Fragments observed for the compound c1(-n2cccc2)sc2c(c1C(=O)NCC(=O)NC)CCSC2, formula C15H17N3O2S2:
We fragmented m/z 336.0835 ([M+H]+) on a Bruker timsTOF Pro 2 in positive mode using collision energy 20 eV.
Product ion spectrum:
305.042|22 C14H13N2O2S2+ / 277.047|17 C13H13N2OS2+ / 250.017|12 / 248.020|100 C12H10NOS2+ / 89.071|5 C3H9N2O+
CCS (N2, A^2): 177.1
